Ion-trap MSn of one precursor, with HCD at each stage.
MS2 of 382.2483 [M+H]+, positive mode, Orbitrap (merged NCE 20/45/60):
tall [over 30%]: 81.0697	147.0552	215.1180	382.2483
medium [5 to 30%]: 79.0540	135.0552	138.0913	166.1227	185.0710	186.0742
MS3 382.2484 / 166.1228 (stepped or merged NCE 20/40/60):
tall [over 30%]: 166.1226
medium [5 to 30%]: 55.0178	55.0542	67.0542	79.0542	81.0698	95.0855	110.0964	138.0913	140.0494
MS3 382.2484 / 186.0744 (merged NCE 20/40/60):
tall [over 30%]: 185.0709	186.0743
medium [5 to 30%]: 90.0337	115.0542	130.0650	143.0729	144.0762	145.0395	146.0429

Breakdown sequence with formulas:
C23H32N3O2+, minus C13H16N2O gives C10H16NO+
1. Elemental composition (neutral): C23H31N3O2
2. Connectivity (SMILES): CC1(C2CC2)CCN(C(=O)C(=O)Nc2ccc(N3CC4CCC3C4)cc2)CC1
